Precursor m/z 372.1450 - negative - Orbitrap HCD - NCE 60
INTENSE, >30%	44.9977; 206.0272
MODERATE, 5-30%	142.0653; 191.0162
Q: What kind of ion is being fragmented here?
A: [M+HCOO]-
Q: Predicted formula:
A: C19H21NO4
Q: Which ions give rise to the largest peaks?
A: 44.9977 CHO2-
Q: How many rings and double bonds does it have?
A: 10
Q: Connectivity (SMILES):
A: CCOC(=O)c1c(C)n(CCO)c2c1cc(OC)c1ccccc12
Q: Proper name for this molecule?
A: ethyl 1-(2-hydroxyethyl)-5-methoxy-2-methylbenzo[g]indole-3-carboxylate
